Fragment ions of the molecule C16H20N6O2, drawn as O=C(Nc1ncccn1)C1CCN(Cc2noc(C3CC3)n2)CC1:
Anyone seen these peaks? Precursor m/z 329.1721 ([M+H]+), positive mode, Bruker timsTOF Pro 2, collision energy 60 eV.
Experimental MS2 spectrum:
67.0550(52),68.0504(33),77.0395(39),79.0299(82),79.0548(39),80.0503(82),81.0582(88),84.0814(42),94.0660(183),95.0735(123),96.0564(139),96.0815(999),108.0563(283),112.0763(43),122.0354(53),122.0689(41),124.0763(321),148.0512(54),148.0881(37),176.0827(54)
CCS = 182.0
